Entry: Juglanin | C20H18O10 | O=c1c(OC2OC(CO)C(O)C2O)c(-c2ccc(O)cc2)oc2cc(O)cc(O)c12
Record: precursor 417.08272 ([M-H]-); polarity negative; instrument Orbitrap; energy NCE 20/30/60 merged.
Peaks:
ions = {284.03140: 100, 255.02864: 98, 285.03911: 96, 227.03419: 82, 417.08072: 49, 229.04980: 8, 353.10084: 7, 341.10102: 5, 211.03940: 3, 256.03660: 3, 187.03973: 3, 185.06043: 2}
